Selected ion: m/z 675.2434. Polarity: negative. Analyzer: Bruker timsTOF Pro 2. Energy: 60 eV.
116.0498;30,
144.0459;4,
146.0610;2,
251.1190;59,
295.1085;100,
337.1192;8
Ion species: [2M-H]-
Formula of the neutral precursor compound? C19H18N2O4
What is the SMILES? CC(=O)N1c2ccccc2CC1C(=O)NCc1cccc(C(=O)O)c1
